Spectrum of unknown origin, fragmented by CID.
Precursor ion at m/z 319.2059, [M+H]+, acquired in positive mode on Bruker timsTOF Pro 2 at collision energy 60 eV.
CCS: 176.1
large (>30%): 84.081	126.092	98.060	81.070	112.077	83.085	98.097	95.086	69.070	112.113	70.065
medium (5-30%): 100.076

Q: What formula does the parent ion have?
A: C15H31N2O3S+
Q: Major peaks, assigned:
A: 126.092 C7H12NO+; 112.077 C6H10NO+; 98.097 C6H12N+; 98.060 C5H8NO+; 95.086 C7H11+; 84.081 C5H10N+; 83.085 C6H11+; 81.070 C6H9+
Q: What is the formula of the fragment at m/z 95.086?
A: C7H11+
Q: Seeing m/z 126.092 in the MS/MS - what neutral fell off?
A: C8H19NO2S
Q: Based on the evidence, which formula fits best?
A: C15H30N2O3S
Q: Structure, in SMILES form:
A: CC(C)CCC1CCCCN1C(=O)NC(C)CS(C)(=O)=O
Q: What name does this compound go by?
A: N-(1-methanesulfonylpropan-2-yl)-2-(3-methylbutyl)piperidine-1-carboxamide
